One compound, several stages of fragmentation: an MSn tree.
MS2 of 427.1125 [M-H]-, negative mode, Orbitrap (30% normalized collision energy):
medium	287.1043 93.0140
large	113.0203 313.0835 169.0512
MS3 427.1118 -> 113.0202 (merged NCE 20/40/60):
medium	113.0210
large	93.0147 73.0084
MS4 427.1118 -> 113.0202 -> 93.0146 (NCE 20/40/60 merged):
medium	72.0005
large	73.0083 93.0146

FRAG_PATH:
C23H13F2N6O- -(C17H10N6O)-> C6H3F2- -(FH)-> C6H2F-
- Formula: C23H14F2N6O
- What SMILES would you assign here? O=C(Nc1cccc(-c2ccc3nnc(-c4ccncc4)n3n2)c1)c1c(F)cccc1F
